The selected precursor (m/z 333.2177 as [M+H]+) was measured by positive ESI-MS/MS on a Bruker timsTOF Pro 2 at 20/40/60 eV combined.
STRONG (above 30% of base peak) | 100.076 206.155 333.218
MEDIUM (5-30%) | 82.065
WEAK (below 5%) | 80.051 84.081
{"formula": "C19H28N2O3", "groups": "amide; secondary amine; benzene ring; piperidine; morpholine", "smiles": "Cc1ccc(OC2CCN(C(=O)C3NCCOC3C)CC2)cc1C"}
